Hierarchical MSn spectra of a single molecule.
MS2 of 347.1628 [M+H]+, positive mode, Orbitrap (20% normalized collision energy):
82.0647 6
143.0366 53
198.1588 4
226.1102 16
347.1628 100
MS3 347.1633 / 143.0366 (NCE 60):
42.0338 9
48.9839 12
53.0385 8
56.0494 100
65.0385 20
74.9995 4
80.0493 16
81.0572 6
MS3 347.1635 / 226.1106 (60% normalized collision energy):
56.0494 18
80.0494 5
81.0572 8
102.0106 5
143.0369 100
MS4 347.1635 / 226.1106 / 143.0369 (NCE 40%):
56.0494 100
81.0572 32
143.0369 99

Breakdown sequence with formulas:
C18H24ClN4O+, minus C12H16N2O gives C6H8ClN2+
C18H24ClN4O+, minus C7H7NO gives C11H17ClN3+, minus C5H9N gives C6H8ClN2+
1. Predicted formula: C18H23ClN4O
2. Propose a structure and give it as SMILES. Cc1c(Cl)c(CN2CCC(NC(=O)c3ccccc3)CC2)nn1C
